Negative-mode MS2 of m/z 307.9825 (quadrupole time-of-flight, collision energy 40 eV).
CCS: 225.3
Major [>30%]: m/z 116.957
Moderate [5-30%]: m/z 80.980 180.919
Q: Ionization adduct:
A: [M-H]-
Q: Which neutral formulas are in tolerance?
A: C10H12ClNO4S2 (+0.5 ppm), C9HF2N7O2S (+5.6 ppm), C9H9FNO6PS (+8.3 ppm); 65 CHNOPSFCl formulas within 10 ppm
Q: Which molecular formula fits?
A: C10H12ClNO4S2
Q: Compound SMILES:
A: CC1CCN(S(=O)(=O)c2ccc(Cl)s2)C1C(=O)O
